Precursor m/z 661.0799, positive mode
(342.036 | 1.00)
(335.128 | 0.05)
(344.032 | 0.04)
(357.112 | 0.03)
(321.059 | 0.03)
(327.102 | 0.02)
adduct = [2M+Na]+
formula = C14H13N3O2S2
rdbe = 10
instrument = Bruker timsTOF Pro 2
collision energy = 20 eV
ccs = 241.3
